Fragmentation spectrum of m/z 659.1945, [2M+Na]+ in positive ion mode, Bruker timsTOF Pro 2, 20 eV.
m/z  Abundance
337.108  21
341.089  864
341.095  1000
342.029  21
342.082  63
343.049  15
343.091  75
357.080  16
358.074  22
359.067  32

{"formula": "C16H18N2O3S"}
